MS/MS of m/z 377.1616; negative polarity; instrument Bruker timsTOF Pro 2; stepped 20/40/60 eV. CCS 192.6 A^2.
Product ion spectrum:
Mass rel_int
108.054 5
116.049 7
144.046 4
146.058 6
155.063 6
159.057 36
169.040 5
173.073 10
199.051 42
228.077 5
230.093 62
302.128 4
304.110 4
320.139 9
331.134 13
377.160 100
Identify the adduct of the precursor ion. [M-H]-
Q: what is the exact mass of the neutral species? 378.1692
Precursor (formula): C21H21N4O3-
For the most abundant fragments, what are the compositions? 230.093 C12H12N3O2-; 199.051 C11H7N2O2-; 159.057 C9H7N2O-
Fragment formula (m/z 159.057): C9H7N2O-
Which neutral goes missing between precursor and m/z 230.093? C9H9NO
Elemental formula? C21H22N4O3
Number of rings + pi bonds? 13
What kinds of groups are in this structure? amide; benzene ring; indole
What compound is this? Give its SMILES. c1cc(C(=O)NCC(=O)N(CC(=O)NC)Cc2ccccc2)c2cc[nH]c2c1
Q: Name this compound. N-benzyl-2-[(1H-indol-4-yl)formamido]-N-[(methylcarbamoyl)methyl]acetamide
